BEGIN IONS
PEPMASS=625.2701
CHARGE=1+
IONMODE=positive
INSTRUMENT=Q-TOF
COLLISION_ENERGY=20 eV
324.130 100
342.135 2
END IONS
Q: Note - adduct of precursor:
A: [2M+Na]+
Q: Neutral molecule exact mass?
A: 301.1402
Q: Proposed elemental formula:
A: C14H18F3N3O
